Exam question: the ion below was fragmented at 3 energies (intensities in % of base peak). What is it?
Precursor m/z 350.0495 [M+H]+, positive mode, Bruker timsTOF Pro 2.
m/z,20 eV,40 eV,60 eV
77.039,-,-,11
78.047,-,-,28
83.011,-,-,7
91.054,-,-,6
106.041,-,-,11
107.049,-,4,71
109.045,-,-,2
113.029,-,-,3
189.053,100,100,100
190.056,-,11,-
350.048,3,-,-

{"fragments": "189.053 C9H8F3O+; 107.049 C7H7O+; 106.041 C7H6O+; 78.047 C6H6+; 77.039 C6H5+", "formula": "C14H14F3NO2S2", "name": "2-methyl-4-({[4-(2,2,2-trifluoroethoxy)phenyl]methanesulfinyl}methyl)-1,3-thiazole", "smiles": "C(c1csc(C)n1)S(=O)Cc1ccc(OCC(F)(F)F)cc1"}
